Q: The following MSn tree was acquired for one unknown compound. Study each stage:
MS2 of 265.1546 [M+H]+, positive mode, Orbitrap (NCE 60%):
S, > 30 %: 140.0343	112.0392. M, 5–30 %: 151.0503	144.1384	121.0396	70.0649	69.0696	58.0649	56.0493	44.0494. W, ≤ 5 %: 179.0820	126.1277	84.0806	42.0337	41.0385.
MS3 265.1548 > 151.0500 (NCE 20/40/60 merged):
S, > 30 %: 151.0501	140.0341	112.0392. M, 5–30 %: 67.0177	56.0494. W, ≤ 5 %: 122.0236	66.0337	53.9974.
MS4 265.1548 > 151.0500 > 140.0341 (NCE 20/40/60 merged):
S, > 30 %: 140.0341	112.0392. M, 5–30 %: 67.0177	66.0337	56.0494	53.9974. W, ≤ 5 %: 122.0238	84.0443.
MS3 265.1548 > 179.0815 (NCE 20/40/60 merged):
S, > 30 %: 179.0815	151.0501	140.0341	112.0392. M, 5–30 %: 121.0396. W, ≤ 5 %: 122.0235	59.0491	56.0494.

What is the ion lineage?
C14H21N2O3+ -(C7H14O)-> C7H7N2O2+
C14H21N2O3+ -(C5H10O)-> C9H11N2O2+
{"formula": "C14H20N2O3", "smiles": "C1(C(C)C)CN(C(=O)c2ncccc2O)CCCO1", "name": "2-[2-(propan-2-yl)-1,4-oxazepane-4-carbonyl]pyridin-3-ol"}
